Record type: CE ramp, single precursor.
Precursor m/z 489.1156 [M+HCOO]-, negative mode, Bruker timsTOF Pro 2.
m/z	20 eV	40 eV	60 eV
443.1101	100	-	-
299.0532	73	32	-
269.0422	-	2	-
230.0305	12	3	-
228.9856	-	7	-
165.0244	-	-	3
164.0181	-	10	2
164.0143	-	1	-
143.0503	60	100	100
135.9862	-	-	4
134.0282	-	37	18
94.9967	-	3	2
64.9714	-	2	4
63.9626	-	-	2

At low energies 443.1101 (C22H23N2O4S2-) dominates the spectrum; 143.0503 (C10H7O-) does so at high energies.
FRAGMENTS	443.1101 C22H23N2O4S2-, 299.0532 C12H15N2O3S2-, 230.0305 C9H12NO2S2-, 164.0181 C8H6NOS-, 143.0503 C10H7O-, 134.0282 C4H8NO2S-
FORMULA	C22H24N2O4S2
SMILES	O=C(Cc1ccc(S(=O)(=O)N2CCCC2)s1)NCCOc1ccc2ccccc2c1
